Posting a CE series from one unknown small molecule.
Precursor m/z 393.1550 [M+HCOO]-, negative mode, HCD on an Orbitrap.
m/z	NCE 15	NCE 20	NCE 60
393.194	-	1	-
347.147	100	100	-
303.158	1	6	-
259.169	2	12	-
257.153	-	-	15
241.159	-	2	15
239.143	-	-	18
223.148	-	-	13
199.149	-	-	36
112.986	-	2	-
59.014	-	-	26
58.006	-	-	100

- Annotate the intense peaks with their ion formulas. 259.169 C17H23O2-; 257.153 C17H21O2-; 241.159 C17H21O-; 239.143 C17H19O-; 223.148 C17H19-; 199.149 C15H19-; 59.014 C2H3O2-; 58.006 C2H2O2-
- What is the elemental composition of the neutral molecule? C19H24O6
- Name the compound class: Prenol lipids / Diterpenoids
- Classify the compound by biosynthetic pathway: Terpenoids; Diterpenoids; Gibberellins
- Structure, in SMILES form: C=C1CC23CC1CCC2C12OC(=O)C(C)(C(O)CC1O)C2C3C(=O)O
- Name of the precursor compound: Gibberellin A54
